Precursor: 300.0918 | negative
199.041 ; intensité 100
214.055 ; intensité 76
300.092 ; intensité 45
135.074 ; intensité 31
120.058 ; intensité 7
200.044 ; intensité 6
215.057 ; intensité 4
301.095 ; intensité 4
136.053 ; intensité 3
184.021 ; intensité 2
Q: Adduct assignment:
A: [M-H]-
Q: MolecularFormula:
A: C13H19NO5S
Q: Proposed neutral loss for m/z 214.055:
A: C4H6O2
Q: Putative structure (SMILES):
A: COc1cc(C)c(S(=O)(=O)NC(C)(C)C(=O)O)cc1C
Q: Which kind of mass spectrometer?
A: Bruker timsTOF Pro 2
Q: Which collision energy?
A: 20/40/60 eV combined
